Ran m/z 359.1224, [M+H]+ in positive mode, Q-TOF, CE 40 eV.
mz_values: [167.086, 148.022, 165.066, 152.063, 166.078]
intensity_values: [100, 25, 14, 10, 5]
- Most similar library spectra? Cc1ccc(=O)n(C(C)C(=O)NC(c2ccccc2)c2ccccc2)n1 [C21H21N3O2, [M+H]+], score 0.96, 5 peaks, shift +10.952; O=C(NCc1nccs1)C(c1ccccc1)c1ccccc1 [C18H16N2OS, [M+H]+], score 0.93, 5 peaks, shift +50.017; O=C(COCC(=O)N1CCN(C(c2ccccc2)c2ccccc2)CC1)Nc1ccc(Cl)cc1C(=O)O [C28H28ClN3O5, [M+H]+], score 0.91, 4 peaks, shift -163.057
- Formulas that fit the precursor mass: C22H18N2OS (+3.2 ppm), C14H28ClO4PS (+4.7 ppm), C18H24ClFO2S (-5.1 ppm), C17H18F4N2S (+6.8 ppm), C14H25F2O4PS (-7.8 ppm); 99 CHNOPSFCl formulas within 10 ppm
- State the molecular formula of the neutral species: C22H18N2OS
- Give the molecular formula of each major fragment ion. 167.086 C13H11+; 166.078 C13H10+; 148.022 C8H6NS+
- What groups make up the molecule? amide, benzene ring, thiazole
- In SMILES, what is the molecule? O=C(NCc1nc2ccccc2s1)C(c1ccccc1)c1ccccc1
